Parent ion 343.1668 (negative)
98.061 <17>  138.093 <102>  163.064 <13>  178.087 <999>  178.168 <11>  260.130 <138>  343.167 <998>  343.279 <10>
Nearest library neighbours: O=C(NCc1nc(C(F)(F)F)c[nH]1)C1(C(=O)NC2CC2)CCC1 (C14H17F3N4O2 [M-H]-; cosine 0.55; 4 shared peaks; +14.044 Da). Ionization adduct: [M-H]-. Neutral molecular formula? C19H24N2O4. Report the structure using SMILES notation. COC(=O)c1cc(NC(=O)C2(C(=O)NC3CC3)CCC2)cc(C)c1C. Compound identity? methyl 5-[1-(cyclopropylcarbamoyl)cyclobutaneamido]-2,3-dimethylbenzoate. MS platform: Bruker timsTOF Pro 2. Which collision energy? 20 eV. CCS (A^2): 192.9.
